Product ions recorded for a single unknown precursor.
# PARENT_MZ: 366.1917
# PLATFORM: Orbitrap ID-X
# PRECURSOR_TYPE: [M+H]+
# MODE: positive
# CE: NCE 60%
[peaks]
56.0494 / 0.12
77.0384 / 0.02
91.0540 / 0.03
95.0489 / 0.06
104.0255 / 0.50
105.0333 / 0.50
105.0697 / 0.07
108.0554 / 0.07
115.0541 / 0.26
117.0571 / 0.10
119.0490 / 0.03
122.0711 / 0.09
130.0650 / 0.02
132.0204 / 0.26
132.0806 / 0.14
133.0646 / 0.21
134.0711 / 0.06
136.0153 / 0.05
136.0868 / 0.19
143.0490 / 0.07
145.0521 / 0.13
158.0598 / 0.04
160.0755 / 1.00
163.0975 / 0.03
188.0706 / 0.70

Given [M+H]+, one obtains M = 366.1917 - 1.0073 = 365.1844 Da.
Neutral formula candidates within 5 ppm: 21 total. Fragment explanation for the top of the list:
C19H27NO6 +1.6 ppm, 91%
C20H23N5O2 -2.1 ppm, 99%
C11H25FN9O2P -2.4 ppm, 91%
Alternative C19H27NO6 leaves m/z 136.0868 unexplained; C20H23N5O2 annotates it as C7H10N3+.
Formula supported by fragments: C20H23N5O2, -2.1 ppm, RDBE 12.
Breaking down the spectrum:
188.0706 C11H10NO2+, loss of C9H14N4
160.0755 C10H10NO+, loss of C10H14N4O
136.0868 C7H10N3+, loss of C13H14N2O2
132.0806 C9H10N+, loss of C11H14N4O2
132.0204 C8H4O2+, loss of C12H20N5
105.0333 C7H5O+, loss of C13H19N5O; benzoyl
104.0255 C7H4O+, loss of C13H20N5O
These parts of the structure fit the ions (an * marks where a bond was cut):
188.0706 *C(=O)c1ccc(C(=O)NC2CC2)cc1
160.0755 *c1ccc(C(=O)NC2CC2)cc1
132.0204 *C(=O)c1ccc(C(*)=O)cc1
Result: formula C20H23N5O2, SMILES O=C(NC1CC1)c1ccc(C(=O)N2CCCN(c3cccnn3)CC2)cc1
Remember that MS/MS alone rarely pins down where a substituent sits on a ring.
